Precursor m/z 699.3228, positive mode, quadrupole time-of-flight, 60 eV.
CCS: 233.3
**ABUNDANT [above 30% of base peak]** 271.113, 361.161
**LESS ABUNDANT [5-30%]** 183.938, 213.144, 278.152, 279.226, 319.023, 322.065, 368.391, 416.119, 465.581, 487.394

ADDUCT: [2M+Na]+
FORMULA: C17H26N2O3S
PRECURSOR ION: C34H52N4NaO6S2+
SMILES: CCC(CC)C(=O)Nc1ccc(S(=O)(=O)NC2CCCC2)cc1
